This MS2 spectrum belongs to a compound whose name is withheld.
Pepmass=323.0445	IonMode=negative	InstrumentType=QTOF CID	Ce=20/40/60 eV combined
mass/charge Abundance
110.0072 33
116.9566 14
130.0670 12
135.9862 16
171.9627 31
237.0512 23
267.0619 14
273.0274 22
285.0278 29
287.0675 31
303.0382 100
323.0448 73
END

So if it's [M-H]-, the molecule itself is 323.0445 + 1.0073 = 324.0518 Da.
formula_candidates=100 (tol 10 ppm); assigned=C12H15ClF2N2O2S; error=+2.1 ppm; rdbe=5
Key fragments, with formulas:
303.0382 C12H13ClFN2O2S-, loss of hydrogen fluoride (FH)
287.0675 C12H13F2N2O2S-, loss of hydrogen chloride (ClH)
273.0274 C11H11ClFN2OS-, loss of CH3FO
267.0619 C12H12FN2O2S-, loss of ClFH2
171.9627 C6H3ClNOS-, loss of C6H11F2NO
135.9862 C6H2NOS-, loss of C6H12ClF2NO
130.0670 C6H9FNO-, loss of C6H5ClFNOS
110.0072 C5H4NS-, loss of C7H10ClF2NO2
Parts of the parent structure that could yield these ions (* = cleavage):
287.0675 *c1ccc(CNC(=O)N2CCC(F)(F)C(CO)C2)s1
171.9627 *C(=O)NCc1ccc(Cl)s1
135.9862 *C(=O)NCc1ccc(*)s1
110.0072 *NCc1ccc(*)s1
Formula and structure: C12H15ClF2N2O2S; FC1(F)CCN(C(=O)NCc2ccc(Cl)s2)CC1CO
